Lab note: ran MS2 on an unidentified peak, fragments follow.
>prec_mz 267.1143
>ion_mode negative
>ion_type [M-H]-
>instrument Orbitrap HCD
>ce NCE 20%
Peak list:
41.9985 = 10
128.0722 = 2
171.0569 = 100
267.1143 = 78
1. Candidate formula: C16H16N2O2
2. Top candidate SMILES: O=C(NC1C=CC(CO)C1)c1cccc2cnccc12
